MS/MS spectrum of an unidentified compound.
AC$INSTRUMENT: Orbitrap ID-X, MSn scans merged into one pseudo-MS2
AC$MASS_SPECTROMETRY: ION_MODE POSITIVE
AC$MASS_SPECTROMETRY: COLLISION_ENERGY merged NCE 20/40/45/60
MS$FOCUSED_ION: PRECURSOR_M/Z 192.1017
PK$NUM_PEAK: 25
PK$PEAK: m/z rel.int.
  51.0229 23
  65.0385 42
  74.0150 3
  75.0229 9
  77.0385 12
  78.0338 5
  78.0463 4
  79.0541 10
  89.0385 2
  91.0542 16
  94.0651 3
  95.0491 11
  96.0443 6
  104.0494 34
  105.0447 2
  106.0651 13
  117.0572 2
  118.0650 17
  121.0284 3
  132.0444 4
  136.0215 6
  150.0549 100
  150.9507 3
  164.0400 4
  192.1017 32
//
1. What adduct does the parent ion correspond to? [M+H]+
2. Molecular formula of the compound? C11H13NO2
3. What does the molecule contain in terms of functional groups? carboxylic acid; aniline nitrogen; benzene ring; pyrrolidine
4. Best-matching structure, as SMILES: O=C(O)c1cccc(N2CCCC2)c1
